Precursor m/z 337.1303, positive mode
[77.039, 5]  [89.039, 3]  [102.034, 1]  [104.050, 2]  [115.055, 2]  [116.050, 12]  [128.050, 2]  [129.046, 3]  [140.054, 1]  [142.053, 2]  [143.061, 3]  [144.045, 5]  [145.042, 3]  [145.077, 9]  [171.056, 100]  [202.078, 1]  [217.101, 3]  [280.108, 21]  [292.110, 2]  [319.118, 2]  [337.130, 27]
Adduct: [M+H]+
Candidate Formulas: C11H16N10OS (+0.3 ppm), C10H18ClFN8O2 (+1.5 ppm), C17H24Cl2F2 (+2.1 ppm), C18H16N4O3 (+2.3 ppm), C16H18F2N4S (+3.0 ppm); 66 CHNOPSFCl formulas within 10 ppm
Formula: C18H16N4O3
Precursor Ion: C18H17N4O3+
Fragments: 280.108 C16H14N3O2+; 171.056 C10H7N2O+; 145.077 C9H9N2+
Rdbe: 13
Smiles: NC(=O)COc1cccc(NC(=O)c2cnn(-c3ccccc3)c2)c1
Instrument: Bruker timsTOF Pro 2
Collision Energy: stepped 20/40/60 eV
Ccs: 183.6
